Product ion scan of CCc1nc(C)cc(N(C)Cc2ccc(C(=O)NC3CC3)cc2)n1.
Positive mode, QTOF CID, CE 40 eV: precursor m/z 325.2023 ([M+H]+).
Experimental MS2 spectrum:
Major: m/z 118.0419 119.0862 146.0972 150.1035 152.1188 225.1263 240.1500 268.1446
